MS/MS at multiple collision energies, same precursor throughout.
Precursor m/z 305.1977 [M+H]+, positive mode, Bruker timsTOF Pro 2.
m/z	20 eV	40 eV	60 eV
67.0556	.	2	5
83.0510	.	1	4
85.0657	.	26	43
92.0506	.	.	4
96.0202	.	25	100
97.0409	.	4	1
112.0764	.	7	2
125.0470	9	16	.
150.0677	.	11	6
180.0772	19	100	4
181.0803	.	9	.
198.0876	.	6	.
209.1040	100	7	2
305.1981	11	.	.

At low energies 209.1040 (C9H13N4O2+) dominates the spectrum; 96.0202 (C3H2N3O+) does so at high energies.
Question: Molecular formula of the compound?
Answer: C16H24N4O2
Question: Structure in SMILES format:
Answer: CC1(C)CN(C(=O)c2cn(C3CCOCC3)nn2)C1C1CC1
